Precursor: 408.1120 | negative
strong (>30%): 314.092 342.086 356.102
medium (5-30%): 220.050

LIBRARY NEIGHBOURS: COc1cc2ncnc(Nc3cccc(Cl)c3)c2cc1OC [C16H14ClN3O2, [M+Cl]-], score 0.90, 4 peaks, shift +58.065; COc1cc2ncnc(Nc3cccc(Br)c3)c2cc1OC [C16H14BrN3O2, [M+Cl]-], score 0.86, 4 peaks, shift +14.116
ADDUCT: [M+Cl]-
CANDIDATE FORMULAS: C22H19N3O3 (-0.1 ppm), C13H29FN3O2PS2 (+0.8 ppm), C17H22F3N3OS (-2.6 ppm), C12H28N3O6PS (-2.8 ppm), C15H16FN9O2 (+4.0 ppm); 44 CHNOPSFCl formulas within 5 ppm
FORMULA: C22H19N3O3
PRECURSOR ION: C22H19ClN3O3-
CLASS: Diphenylethers
SMILES: COc1cc2ncnc(Nc3ccc(Oc4ccccc4)cc3)c2cc1OC
INSTRUMENT: Orbitrap ID-X
COLLISION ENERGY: NCE 60%
